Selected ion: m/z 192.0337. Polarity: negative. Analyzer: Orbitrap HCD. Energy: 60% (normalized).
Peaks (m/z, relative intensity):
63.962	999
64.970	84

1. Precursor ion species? [M-H]-
2. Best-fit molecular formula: C6H11NO4S
3. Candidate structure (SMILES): O=C(O)CN1CCCCS1(=O)=O
